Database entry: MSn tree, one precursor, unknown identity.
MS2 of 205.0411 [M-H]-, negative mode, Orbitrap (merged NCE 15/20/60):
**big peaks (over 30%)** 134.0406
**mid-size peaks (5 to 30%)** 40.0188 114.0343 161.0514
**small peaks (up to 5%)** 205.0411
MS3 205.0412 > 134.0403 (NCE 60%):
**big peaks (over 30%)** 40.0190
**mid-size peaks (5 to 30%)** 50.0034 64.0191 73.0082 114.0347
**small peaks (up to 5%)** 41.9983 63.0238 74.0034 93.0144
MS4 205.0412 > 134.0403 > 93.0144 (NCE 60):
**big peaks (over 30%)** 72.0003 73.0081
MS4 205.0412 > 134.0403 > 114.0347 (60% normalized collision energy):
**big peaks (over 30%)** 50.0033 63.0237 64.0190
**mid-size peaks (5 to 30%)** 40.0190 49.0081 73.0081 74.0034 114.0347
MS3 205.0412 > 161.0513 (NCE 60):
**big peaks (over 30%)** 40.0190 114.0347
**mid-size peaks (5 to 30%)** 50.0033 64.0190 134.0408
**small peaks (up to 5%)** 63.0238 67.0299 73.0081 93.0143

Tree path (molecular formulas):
C10H6FN2O2- -(CO2)-> C9H6FN2-
1. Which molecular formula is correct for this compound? C10H7FN2O2
2. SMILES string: c1cnn(-c2ccc(F)cc2C(=O)O)c1
3. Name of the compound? 5-FLUORO-2-(1H-PYRAZOL-1-YL)BENZOIC ACID
